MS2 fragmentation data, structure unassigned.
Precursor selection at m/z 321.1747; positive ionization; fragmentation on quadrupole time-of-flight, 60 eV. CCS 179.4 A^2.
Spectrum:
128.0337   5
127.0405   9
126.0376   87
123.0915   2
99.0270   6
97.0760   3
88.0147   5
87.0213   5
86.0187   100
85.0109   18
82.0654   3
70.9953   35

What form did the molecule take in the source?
[M+H]+
Neutral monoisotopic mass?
320.1671
Best-matching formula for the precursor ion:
C16H25N4OS+
Which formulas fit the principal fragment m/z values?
126.0376 C6H8NS+, 97.0760 C5H9N2+
Peak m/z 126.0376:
C6H8NS+
Neutral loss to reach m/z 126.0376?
C10H17N3O
Provide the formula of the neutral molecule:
C16H24N4OS
double_bond_equivalents:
7
Key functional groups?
tertiary amine, morpholine, pyrazole, thiazole
Deduced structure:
Cc1nc(Cn2nc(C)c(C3COCCN3C)c2C)sc1C
